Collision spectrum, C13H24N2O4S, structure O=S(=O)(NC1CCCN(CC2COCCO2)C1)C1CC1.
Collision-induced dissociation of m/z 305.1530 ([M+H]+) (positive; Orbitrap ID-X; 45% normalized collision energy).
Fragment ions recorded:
**TALL (above 30% of base peak)** 98.096 [C6H12N+] 184.133 [C10H18NO2+] 217.101 [C9H17N2O2S+]
**MEDIUM (5-30%)** 44.049 [C2H6N+] 57.033 [C3H5O+] 84.081 [C5H10N+] 96.081 [C6H10N+] 99.044 [C5H7O2+] 111.092 [C6H11N2+] 305.153 [C13H25N2O4S+]
**SHORT (below 5%)** 45.034 [C2H5O+] 70.065 [C4H8N+] 110.096 [C7H12N+] 122.096 [C8H12N+] 137.107 [C8H13N2+] 243.116 [C11H19N2O2S+]
